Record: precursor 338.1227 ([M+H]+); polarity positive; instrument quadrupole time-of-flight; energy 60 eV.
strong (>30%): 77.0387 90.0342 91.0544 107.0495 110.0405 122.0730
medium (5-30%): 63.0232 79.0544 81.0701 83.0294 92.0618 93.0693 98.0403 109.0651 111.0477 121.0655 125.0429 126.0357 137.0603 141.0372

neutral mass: 337.1148
precursor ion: C17H21FNO3S+
diagnostic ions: 77.0387 = phenyl
formula: C17H20FNO3S
groups: aniline nitrogen, sulfonamide, benzene ring, aryl fluoride
smiles: CCCOc1cc(C)c(C)cc1S(=O)(=O)Nc1ccccc1F
